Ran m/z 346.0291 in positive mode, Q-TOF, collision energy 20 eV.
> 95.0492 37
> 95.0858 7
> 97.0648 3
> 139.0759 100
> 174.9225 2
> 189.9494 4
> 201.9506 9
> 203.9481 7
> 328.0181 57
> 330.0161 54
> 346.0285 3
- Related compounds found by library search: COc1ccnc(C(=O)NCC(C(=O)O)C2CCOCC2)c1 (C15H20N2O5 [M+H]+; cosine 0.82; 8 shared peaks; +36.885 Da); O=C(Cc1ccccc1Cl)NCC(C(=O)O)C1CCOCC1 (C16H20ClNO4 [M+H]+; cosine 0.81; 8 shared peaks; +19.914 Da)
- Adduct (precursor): [M+H]+
- Based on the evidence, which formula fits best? C13H16BrNO5
- Assigned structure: O=C(NCC(C(=O)O)C1CCOCC1)c1ccc(Br)o1
- State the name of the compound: 3-[(5-bromofuran-2-yl)formamido]-2-(oxan-4-yl)propanoic acid
